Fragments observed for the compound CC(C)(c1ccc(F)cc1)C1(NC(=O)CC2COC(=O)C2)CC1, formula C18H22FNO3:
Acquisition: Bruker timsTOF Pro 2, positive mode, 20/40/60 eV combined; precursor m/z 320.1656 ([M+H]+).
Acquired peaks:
109.0455 = 16 "C7H6F+" | 115.0550 = 9 | 133.0457 = 6 | 135.0614 = 28 "C9H8F+" | 144.0666 = 6 "C6H10NO3+" | 177.1081 = 11 "C12H14F+" | 194.1346 = 32 "C12H17FN+" | 320.1661 = 100 "C18H23FNO3+"
